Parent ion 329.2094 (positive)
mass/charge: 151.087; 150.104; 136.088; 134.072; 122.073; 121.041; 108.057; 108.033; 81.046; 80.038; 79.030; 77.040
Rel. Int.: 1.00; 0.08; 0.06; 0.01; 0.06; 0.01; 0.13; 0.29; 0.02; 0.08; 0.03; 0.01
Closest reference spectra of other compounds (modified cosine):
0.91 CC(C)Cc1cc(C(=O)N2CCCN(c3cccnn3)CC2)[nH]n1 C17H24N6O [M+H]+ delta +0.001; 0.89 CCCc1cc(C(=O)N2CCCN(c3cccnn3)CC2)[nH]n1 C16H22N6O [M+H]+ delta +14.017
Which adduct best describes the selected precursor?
[M+H]+
Which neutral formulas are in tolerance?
C17H24N6O (+2.9 ppm), C9H28N8O3S (+4.9 ppm), C16H28N2O5 (+7.0 ppm), C14H28N6OS (-7.3 ppm); 24 CHNOPSFCl formulas within 10 ppm
Give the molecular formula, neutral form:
C17H24N6O
Exercise: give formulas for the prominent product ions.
151.087 C8H11N2O+, 150.104 C8H12N3+, 136.088 C7H10N3+, 122.073 C6H8N3+, 108.057 C5H6N3+, 80.038 C4H4N2+, 79.030 C4H3N2+
Write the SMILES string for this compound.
CC(C)Cc1cc(C(=O)N2CCCN(c3ncccn3)CC2)[nH]n1
MS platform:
Bruker timsTOF Pro 2
Which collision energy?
60 eV
CCS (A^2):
178.2
